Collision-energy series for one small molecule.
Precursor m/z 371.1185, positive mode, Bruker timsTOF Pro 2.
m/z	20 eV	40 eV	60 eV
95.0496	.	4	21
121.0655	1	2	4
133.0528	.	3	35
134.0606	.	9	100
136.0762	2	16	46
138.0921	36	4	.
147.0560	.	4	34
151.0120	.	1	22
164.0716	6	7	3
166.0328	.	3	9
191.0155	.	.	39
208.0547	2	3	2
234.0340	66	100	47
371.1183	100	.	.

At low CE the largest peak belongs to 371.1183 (C18H19N4O3S+); by high CE, 134.0606 (C8H8NO+) is largest.
adduct	[M+H]+
fragments	147.0560 C8H7N2O+, 138.0921 C8H12NO+, 136.0762 C8H10NO+, 134.0606 C8H8NO+, 95.0496 C6H7O+
formula	C18H18N4O3S
smiles	COc1ccc(-c2nnc(NC(=O)N3CCCc4occc4C3)s2)cc1
